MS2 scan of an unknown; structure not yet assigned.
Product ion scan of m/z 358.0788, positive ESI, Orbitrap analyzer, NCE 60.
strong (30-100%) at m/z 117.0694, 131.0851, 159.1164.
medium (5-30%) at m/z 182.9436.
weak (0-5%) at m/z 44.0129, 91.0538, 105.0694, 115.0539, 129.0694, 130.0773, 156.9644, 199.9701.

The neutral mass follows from [M+H]+ as 358.0788 - 1.0073 = 357.0715 Da.
The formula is C19H20BrNO (-3.6 ppm, RDBE 10).
Here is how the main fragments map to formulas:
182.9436 C7H4BrO+, loss of C12H17N
159.1164 C12H15+, loss of C7H6BrNO
131.0851 C10H11+, loss of C9H10BrNO
130.0773 C10H10+, loss of C9H11BrNO
117.0694 C9H9+, loss of C10H12BrNO
91.0538 C7H7+, loss of C12H14BrNO; benzyl/tropylium
Assign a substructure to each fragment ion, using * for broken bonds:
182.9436 *C(=O)c1ccc(Br)cc1
159.1164 *C(C)c1ccc2c(c1)CCCC2
131.0851 *c1ccc2c(c1)CCCC2
130.0773 *c1ccc2c(c1)CCCC2
Compound: CC(NC(=O)c1ccc(Br)cc1)c1ccc2c(c1)CCCC2; Formula: C19H20BrNO
